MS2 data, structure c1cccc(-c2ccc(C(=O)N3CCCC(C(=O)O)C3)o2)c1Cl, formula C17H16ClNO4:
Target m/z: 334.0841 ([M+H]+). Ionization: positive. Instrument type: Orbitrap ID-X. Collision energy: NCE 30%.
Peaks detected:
moz <- c(205.0053, 94.0651, 84.0807, 288.0792, 316.0739, 112.0757, 128.0706, 149.0156)
relInt <- c(100, 11, 5, 4, 4, 4, 4, 3)
ann <- c("C11H6ClO2+", "C6H8N+", "C5H10N+", "C16H15ClNO2+", "C17H15ClNO3+", "C6H10NO+", "C6H10NO2+", "C9H6Cl+")
